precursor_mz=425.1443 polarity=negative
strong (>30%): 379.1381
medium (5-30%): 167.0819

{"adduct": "[M+HCOO]-", "formula": "C18H19F3N4O2", "smiles": "FC(F)(F)c1ccnn1-c1cccc(C(=O)NC2(C(=O)NC)CCCC2)c1", "instrument": "Orbitrap ID-X", "collision_energy": "NCE 20%"}
